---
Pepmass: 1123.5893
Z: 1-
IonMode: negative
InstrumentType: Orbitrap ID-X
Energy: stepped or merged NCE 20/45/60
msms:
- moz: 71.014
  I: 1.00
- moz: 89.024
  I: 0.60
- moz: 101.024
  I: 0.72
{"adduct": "[M-H]-", "formula": "C54H92O24", "np_class": "Terpenoids > Triterpenoids", "smiles": "CC(CCC(OC1OC(COC2OC(CO)C(O)C(O)C2O)C(O)C(O)C1OC1OC(CO)C(O)C(O)C1O)C(C)(C)O)C1CCC2(C)C3CC=C4C(CCC(OC5OC(CO)C(O)C(O)C5O)C4(C)C)C3(C)C(O)CC12C", "name": "Siamenoside I"}
